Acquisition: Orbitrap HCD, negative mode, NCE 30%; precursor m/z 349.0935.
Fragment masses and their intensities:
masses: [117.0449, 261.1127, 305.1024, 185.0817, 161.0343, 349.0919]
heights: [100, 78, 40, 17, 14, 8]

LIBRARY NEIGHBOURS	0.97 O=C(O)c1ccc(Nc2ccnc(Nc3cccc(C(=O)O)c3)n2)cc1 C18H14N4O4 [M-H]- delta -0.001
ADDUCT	[M-H]-
CANDIDATE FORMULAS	C13H15ClN8O2 (+0.4 ppm), C18H14N4O4 (-2.1 ppm), C8H18ClF3N8S (-2.3 ppm), C17H22Cl2F2O (-2.3 ppm), C10H21ClF2N4O3S (+4.8 ppm); 52 CHNOPSFCl formulas within 5 ppm
FORMULA	C18H14N4O4
SMILES	c1cc(C(=O)O)ccc1Nc1nccc(Nc2cccc(C(=O)O)c2)n1
